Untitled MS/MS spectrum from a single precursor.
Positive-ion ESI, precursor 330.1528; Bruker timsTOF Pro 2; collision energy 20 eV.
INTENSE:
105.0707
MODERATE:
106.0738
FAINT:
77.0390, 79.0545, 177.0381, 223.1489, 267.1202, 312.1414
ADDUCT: [M+H]+
NEUTRAL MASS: 329.1449
PRECURSOR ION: C19H24NO2S+
FRAGMENTS: 105.0707 C8H9+
FORMULA: C19H23NO2S
RDBE: 9
GROUPS: amide, benzene ring
SMILES: N(CCc1ccccc1C)C(=O)CS(=O)Cc1ccc(C)cc1
